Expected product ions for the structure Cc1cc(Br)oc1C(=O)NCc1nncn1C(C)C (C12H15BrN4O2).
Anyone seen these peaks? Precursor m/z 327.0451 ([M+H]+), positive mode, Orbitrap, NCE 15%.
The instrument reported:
Mass,intensity,assignment
125.0456,6,C4H5N4O+
167.0926,4,C7H11N4O+
186.9392,9,C6H4BrO2+
266.9881,2,C9H8BrN4O+
284.9987,44,C9H10BrN4O2+
327.0455,100,C12H16BrN4O2+
